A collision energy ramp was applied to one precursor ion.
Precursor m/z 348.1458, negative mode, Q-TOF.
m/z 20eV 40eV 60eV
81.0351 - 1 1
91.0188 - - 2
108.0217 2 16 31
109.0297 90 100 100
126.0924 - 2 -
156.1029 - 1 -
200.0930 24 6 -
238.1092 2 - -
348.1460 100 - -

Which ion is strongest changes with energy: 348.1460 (C18H22NO6-) at the low end, 109.0297 (C6H5O2-) at the high end.
ADDUCT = [M-H]-
FRAGMENTS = 200.0930 C9H14NO4-, 109.0297 C6H5O2-, 108.0217 C6H4O2-
FORMULA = C18H23NO6
SMILES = CCCN(CC1COc2ccccc2O1)C(=O)C1CCC(C(=O)O)O1
